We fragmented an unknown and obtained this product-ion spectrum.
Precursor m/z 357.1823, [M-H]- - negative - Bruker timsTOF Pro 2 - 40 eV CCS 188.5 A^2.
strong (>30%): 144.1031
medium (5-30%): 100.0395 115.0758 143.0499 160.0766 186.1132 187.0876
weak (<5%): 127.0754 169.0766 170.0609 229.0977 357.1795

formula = C20H26N2O4
rdbe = 9
groups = carboxylic acid; amide; benzene ring
smiles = CC(=O)N1C=Cc2ccccc2C1CC(=O)NCC(CC(C)C)C(=O)O
